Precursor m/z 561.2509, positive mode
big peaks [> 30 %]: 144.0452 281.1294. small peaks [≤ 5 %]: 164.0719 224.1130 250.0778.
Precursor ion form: [2M+H]+. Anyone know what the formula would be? C17H16N2O2. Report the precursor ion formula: C34H33N4O4+. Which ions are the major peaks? 281.1294 C17H17N2O2+, 144.0452 C9H6NO+. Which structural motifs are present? amide, phenol, benzene ring, indole. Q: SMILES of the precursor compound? CN(Cc1cccc(O)c1)C(=O)c1cccc2[nH]ccc12. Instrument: Bruker timsTOF Pro 2. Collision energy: 40 eV. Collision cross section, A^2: 230.4.
